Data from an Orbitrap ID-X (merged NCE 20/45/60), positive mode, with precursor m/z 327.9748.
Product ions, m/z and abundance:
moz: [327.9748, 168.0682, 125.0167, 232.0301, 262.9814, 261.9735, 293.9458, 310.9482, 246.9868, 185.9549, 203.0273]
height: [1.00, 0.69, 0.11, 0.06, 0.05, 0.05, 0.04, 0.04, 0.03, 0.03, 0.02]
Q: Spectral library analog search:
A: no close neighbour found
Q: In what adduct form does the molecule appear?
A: [M+H]+
Q: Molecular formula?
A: C11H10BrN3O2S
Q: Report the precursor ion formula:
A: C11H11BrN3O2S+
Q: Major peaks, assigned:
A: 293.9458 C11H7BrN2OS+; 232.0301 C11H8N2O2S+; 168.0682 C11H8N2+
Q: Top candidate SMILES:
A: NS(=O)(=O)c1cnccc1Nc1cccc(Br)c1
